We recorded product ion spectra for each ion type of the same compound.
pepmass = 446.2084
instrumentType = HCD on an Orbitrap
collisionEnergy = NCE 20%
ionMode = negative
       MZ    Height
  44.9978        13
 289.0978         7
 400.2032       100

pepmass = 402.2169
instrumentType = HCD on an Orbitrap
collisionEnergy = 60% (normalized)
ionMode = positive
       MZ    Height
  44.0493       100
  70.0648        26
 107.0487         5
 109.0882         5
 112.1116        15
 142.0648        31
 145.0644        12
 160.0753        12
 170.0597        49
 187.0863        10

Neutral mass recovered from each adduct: 401.2102 from 446.2084 as [M+HCOO]-, 401.2096 from 402.2169 as [M+H]+.
Identify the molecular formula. C25H27N3O2. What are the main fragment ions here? from the [M+H]+ precursor, 170.0597 C11H8NO+, 142.0648 C10H8N+, 112.1116 C7H14N+, 70.0648 C4H8N+, 44.0493 C2H6N+. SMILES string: C1CC2(CCN1C)CC(NC(=O)c1cc3ccccc3nc1C)c1ccccc1O2.
